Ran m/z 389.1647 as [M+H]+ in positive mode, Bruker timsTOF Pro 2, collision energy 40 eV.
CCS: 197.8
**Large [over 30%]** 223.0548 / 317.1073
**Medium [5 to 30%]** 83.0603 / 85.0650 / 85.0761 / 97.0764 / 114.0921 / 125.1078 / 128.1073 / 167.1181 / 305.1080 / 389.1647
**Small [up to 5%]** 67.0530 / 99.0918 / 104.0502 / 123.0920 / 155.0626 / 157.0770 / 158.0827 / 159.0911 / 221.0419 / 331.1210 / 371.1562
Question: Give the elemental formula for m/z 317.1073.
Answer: C15H17N4O2S+
Question: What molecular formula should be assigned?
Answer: C19H24N4O3S
Question: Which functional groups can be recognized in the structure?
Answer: tertiary amine, sulfonamide, benzene ring, piperazine, pyrimidine
Question: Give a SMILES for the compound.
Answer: O=S(=O)(c1cnc(-c2ccccc2)nc1)N1CCN(C2CCOCC2)CC1
